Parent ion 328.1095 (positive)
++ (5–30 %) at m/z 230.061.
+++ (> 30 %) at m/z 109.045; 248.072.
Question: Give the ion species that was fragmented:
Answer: [M+H]+
Question: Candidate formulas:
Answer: C10H19F5NO3P (-0.1 ppm), C18H18NO3P (-0.6 ppm), C17H14FN3O3 (+0.9 ppm), C10H20ClFN5O2P (-1.5 ppm); 31 CHNOPSFCl formulas within 5 ppm
Question: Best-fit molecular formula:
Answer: C17H14FN3O3
Question: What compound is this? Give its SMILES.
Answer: Cc1cc(NC(=O)c2cccn(Cc3ccccc3F)c2=O)no1
Question: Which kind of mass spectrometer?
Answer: Orbitrap ID-X
Question: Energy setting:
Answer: 30% (normalized)
